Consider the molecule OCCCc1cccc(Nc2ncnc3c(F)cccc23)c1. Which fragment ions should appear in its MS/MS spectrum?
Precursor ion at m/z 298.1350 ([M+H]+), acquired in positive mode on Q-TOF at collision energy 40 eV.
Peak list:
149.052: 16 C8H6FN2+; 174.047: 16; 238.079: 46 C14H9FN3+; 239.087: 24; 251.088: 16; 252.094: 78 C15H11FN3+; 253.104: 100; 263.099: 25 C17H12FN2+; 264.096: 15 C16H11FN3+; 266.109: 16 C16H13FN3+; 280.125: 49 C17H15FN3+; 298.136: 42 C17H17FN3O+
Ion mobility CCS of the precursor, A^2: 172.7
